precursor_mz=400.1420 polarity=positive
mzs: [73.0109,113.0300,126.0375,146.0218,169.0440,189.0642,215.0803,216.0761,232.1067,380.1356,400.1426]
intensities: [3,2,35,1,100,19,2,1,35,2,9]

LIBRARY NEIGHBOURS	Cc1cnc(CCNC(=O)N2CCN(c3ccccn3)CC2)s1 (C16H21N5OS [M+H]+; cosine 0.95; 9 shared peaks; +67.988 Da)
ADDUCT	[M+H]+
FORMULA	C17H20F3N5OS
PRECURSOR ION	C17H21F3N5OS+
SMILES	Cc1cnc(CCNC(=O)N2CCN(c3ccc(C(F)(F)F)cn3)CC2)s1
INSTRUMENT	Bruker timsTOF Pro 2
COLLISION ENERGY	20/40/60 eV combined
CCS	189.8
